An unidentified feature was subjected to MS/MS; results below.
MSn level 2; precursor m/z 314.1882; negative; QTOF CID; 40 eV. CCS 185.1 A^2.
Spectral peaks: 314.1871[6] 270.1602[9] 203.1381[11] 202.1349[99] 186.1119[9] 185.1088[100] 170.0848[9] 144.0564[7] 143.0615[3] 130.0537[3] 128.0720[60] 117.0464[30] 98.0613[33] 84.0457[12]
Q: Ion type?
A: [M-H]-
Q: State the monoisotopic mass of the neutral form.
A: 315.1947
Q: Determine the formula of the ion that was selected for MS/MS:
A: C18H24N3O2-
Q: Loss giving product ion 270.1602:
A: C2H4O
Q: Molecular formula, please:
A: C18H25N3O2
Q: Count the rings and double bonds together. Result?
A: 8
Q: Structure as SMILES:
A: CC(C)CC(NC(=O)C1COC(C)C1)c1nc2ccccc2[nH]1
Q: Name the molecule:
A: N-[1-(1H-1,3-benzodiazol-2-yl)-3-methylbutyl]-5-methyloxolane-3-carboxamide
